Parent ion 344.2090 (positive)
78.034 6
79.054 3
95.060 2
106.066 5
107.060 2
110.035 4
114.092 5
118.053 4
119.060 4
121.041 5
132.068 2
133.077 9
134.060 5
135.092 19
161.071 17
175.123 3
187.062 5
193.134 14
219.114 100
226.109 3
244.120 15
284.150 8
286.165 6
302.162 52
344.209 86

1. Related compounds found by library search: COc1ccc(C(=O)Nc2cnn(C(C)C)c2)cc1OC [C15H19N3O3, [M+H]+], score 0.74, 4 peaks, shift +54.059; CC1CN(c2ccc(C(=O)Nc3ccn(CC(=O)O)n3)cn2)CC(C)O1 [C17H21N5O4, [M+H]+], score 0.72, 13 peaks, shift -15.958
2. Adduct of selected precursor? [M+H]+
3. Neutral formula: C18H25N5O2
4. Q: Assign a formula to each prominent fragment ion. 302.162 C15H20N5O2+; 219.114 C12H15N2O2+; 135.092 C8H11N2+
5. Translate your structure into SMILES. CC1CN(c2ccc(C(=O)Nc3ccnn3C(C)C)cn2)CC(C)O1
6. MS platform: Bruker timsTOF Pro 2
7. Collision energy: 20/40/60 eV combined
8. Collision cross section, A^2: 196.2
